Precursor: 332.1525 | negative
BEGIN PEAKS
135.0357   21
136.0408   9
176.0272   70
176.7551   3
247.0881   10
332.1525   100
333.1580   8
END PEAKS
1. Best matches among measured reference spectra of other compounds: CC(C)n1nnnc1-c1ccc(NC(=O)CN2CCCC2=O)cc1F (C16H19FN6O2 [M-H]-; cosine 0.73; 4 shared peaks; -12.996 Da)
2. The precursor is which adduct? [M-H]-
3. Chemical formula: C16H20FN5O2
4. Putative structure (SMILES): CC1CCC(C(=O)Nc2ccc(-c3nnnn3C(C)C)c(F)c2)O1
5. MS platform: Bruker timsTOF Pro 2
6. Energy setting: 20/40/60 eV combined
7. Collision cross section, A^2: 196.8
